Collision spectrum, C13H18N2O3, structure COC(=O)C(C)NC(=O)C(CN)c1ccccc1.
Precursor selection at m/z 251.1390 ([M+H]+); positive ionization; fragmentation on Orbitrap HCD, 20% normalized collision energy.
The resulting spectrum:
104.070 100 C4H10NO2+
44.050 15 C2H6N+
251.139 9 C13H19N2O3+
222.113 8 C12H16NO3+
190.086 8 C11H12NO2+
162.091 5 C10H12NO+
234.113 5 C13H16NO3+
120.081 3 C8H10N+
91.054 2 C7H7+
204.102 2 C12H14NO2+
